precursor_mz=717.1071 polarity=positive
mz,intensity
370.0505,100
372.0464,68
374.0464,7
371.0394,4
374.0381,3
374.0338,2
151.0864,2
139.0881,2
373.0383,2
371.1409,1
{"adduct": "[2M+Na]+", "formula": "C14H16Cl2FN3O2", "smiles": "O=C(CNc1c(F)cc(Cl)cc1Cl)NCC(=O)N1CCCC1", "instrument": "Bruker timsTOF Pro 2", "collision_energy": "stepped 20/40/60 eV"}
